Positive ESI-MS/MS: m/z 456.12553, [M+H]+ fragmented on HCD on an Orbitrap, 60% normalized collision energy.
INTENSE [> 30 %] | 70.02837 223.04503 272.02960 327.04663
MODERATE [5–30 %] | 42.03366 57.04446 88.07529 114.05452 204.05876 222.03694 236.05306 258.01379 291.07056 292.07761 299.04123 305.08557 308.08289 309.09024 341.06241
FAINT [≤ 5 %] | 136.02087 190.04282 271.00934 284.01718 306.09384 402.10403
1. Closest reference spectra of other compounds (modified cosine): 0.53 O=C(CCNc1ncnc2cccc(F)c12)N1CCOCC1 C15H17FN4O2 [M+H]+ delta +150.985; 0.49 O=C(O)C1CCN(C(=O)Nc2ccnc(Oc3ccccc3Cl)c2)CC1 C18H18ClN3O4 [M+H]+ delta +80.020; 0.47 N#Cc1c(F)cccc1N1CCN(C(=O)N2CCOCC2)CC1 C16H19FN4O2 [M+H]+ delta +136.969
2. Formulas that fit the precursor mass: C22H22ClN5O2S (0.0 ppm), C12H27Cl2N5O9 (-0.7 ppm), C20H27ClN3O3PS (-3.7 ppm); 142 CHNOPSFCl formulas within 5 ppm
3. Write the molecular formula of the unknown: C22H22ClN5O2S
4. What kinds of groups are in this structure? amide, benzene ring, morpholine, thiophene, aryl chloride
5. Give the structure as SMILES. Cc1nnc2n1-c1sc(CCC(=O)N3CCOCC3)cc1C(c1ccccc1Cl)=NC2
6. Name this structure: Apafant
